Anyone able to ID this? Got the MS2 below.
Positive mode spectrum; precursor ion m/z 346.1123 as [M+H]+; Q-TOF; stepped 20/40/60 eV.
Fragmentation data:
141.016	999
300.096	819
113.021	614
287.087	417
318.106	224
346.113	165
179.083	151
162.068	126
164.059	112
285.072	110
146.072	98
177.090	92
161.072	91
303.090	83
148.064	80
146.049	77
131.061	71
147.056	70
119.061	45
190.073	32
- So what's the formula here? C16H13F2N5O2
- Inferred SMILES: COc1ccc(NC(=O)c2cc(F)cc(F)c2)cc1-n1nnnc1C
